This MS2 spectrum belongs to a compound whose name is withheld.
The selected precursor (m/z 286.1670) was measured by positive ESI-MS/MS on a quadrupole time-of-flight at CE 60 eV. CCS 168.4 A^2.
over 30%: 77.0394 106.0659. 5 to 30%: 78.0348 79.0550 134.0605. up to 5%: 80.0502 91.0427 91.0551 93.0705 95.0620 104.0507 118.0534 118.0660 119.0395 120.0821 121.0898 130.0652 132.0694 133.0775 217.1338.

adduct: [M+H]+
formula: C15H19N5O
smiles: CCc1cncc(C(=O)N2CCCC2Cn2ccnn2)c1
